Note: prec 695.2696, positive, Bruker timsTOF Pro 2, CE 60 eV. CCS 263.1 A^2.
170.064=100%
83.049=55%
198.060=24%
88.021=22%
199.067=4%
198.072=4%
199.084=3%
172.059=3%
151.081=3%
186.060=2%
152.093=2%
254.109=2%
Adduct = [2M+H]+
Formula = C17H21N3O3S
Fragments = 198.060 C9H12NO2S+; 170.064 C8H12NOS+; 88.021 C3H6NS+; 83.049 C5H7O+
Smiles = NC(=O)Cc1ccc(NC(=O)C2CSCN2C(=O)C2CCC2)cc1
